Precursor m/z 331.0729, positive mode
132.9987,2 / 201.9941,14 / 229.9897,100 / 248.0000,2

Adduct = [M+H]+
Candidate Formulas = C14H13F3N2O2S (+1.9 ppm), C9H11F5N6S (-9.0 ppm), C12H21F2O2PS2 (-9.8 ppm); 99 CHNOPSFCl formulas within 10 ppm
Formula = C14H13F3N2O2S
Fragments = 229.9897 C9H3F3NOS+; 201.9941 C8H3F3NS+
Groups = amide; benzene ring; thiazole; trifluoromethyl
Smiles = CCOC1CN(C(=O)c2cccc3sc(C(F)(F)F)nc23)C1
Instrument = Bruker timsTOF Pro 2
Collision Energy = 40 eV
Ccs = 168.5
